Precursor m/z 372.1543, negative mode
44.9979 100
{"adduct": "[M+HCOO]-", "neutral_mass": "327.1558", "candidate_formulas": "C11H26N3O6P (+0.5 ppm), C16H20F3N3O (+0.8 ppm), C13H30ClN3S2 (-2.7 ppm), C19H19F2N3 (+4.3 ppm), C10H25N5O5S (-4.7 ppm); 20 CHNOPSFCl formulas within 5 ppm", "formula": "C16H20F3N3O", "precursor_ion": "C17H21F3N3O3-", "name": "rac-4-(2-aminoethyl)-N-{[(1R,5S)-5-(trifluoromethyl)-3-azabicyclo[3.1.0]hexan-1-yl]methyl}benzamide", "smiles": "NCCc1ccc(C(=O)NCC23CNCC2(C(F)(F)F)C3)cc1", "instrument": "Orbitrap ID-X", "collision_energy": "NCE 15/20/60 merged"}
